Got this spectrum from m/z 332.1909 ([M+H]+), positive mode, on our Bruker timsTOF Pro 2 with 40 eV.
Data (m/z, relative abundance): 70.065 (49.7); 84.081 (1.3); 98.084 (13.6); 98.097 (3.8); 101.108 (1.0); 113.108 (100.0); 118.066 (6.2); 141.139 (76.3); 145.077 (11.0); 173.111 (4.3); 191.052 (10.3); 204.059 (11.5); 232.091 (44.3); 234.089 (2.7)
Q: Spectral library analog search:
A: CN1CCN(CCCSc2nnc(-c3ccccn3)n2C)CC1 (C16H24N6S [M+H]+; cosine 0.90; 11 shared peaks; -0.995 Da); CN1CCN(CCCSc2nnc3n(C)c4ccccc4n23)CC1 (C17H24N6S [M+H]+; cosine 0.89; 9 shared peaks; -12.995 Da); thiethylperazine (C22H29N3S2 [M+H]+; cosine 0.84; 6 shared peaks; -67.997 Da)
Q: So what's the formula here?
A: C17H25N5S
Q: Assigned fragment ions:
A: 232.091 C12H14N3S+; 141.139 C8H17N2+; 113.108 C6H13N2+; 98.084 C5H10N2+; 70.065 C4H8N+
Q: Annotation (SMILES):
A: Cc1ccc(-c2nnc(SCCCN3CCN(C)CC3)[nH]2)cc1
